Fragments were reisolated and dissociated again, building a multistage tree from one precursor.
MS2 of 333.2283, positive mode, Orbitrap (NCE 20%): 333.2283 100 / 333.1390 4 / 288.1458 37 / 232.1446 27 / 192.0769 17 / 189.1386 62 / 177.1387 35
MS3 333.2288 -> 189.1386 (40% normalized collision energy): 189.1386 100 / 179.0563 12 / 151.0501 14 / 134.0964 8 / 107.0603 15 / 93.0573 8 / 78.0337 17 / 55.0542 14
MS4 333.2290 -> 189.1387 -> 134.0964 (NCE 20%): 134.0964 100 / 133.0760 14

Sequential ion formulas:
C18H29N4O2+ -(C6H12N2O2)-> C12H17N2+ -(C3H5N)-> C9H12N+
Q: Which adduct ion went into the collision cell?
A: [M+H]+
Q: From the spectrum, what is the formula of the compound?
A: C18H28N4O2
Q: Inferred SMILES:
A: c1cc(CNC(=O)N2CCC(O)CC2)cnc1N1CCC(C)CC1
